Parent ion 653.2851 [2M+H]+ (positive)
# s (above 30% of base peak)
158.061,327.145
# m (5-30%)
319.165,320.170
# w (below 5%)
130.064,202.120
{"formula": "C17H18N4O3", "fragments": "327.145 C17H19N4O3+, 158.061 C10H8NO+", "smiles": "Cn1ccc2c(C(=O)NC3COCC3Oc3cn[nH]c3)cccc21", "instrument": "Bruker timsTOF Pro 2", "collision_energy": "40 eV", "ccs": "237.3"}
